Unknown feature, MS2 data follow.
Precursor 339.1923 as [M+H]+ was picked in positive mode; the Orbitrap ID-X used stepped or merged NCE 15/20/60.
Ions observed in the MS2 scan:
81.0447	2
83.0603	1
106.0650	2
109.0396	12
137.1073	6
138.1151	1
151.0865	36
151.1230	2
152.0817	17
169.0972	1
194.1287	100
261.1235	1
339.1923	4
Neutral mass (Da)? 338.1855. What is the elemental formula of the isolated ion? C18H23N6O+. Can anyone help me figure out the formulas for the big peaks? 194.1287 C10H16N3O+, 152.0817 C7H10N3O+, 151.0865 C8H11N2O+, 109.0396 C5H5N2O+. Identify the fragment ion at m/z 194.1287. C10H16N3O+. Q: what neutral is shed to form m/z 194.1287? C8H7N3. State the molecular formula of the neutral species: C18H22N6O. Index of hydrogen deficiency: 11. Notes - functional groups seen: amide; benzene ring; pyrazole. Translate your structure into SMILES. CC(C)c1cc(C(=O)NCCn2cc(-c3ccccc3)nn2)n(C)n1.
